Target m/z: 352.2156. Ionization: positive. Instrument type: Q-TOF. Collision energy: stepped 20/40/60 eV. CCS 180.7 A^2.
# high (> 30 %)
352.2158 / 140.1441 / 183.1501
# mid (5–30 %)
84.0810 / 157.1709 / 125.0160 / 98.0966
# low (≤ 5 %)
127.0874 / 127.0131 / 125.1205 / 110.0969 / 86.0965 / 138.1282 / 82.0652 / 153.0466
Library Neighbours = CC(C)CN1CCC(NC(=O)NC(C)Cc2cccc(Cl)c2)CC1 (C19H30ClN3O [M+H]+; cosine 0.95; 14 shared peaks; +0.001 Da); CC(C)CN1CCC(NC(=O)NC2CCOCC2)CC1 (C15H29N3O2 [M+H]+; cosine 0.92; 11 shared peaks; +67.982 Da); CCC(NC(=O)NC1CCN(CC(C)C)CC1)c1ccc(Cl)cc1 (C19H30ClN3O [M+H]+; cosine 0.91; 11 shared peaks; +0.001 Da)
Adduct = [M+H]+
Neutral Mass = 351.2077
Formula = C19H30ClN3O
Diagnostic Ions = 125.0160 = chlorobenzyl, 84.0810 = tetrahydropyridinium (piperidine type)
Groups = tertiary amine, urea, benzene ring, piperidine, aryl chloride
Smiles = CC(C)CN1CCC(NC(=O)NC(C)Cc2ccc(Cl)cc2)CC1
Name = 1-[1-(4-chlorophenyl)propan-2-yl]-3-[1-(2-methylpropyl)piperidin-4-yl]urea
